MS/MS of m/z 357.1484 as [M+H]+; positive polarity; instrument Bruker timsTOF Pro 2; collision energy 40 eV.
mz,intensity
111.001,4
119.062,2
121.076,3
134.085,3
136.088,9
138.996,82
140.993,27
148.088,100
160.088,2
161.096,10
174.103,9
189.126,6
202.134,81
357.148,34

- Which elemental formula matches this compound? C19H21ClN4O
- Key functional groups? amide; aniline nitrogen; benzene ring; pyrrolidine; pyrimidine; aryl chloride
- SMILES: O=C(NCC1CCCN1c1ncnc2c1CCC2)c1ccccc1Cl
- Identified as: 2-chloro-N-[(1-{5H,6H,7H-cyclopenta[d]pyrimidin-4-yl}pyrrolidin-2-yl)methyl]benzamide
